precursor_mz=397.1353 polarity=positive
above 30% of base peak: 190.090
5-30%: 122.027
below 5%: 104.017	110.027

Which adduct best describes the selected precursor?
[M+H]+
Formula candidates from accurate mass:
C16H20N4O8 (-0.2 ppm), C12H24F4N4O2S2 (+0.9 ppm), C19H25ClN2O3S (+1.5 ppm), C16H20F4N2O5 (-7.1 ppm); 171 CHNOPSFCl formulas within 10 ppm
Which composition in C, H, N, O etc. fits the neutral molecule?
C19H25ClN2O3S
Fragment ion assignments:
190.090 C8H16NO2S+, 122.027 C3H8NO2S+, 104.017 C3H6NOS+
What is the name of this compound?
5,5-dioxo-N-[(1r,3r)-3-(2-chlorophenyl)cyclobutyl]-5lambda6-thia-8-azaspiro[3.6]decane-8-carboxamide
Proposed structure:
O=C(NC1CC(c2ccccc2Cl)C1)N1CCC2(CCC2)S(=O)(=O)CC1
MS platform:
Bruker timsTOF Pro 2
Collision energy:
stepped 20/40/60 eV
CCS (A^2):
276.4
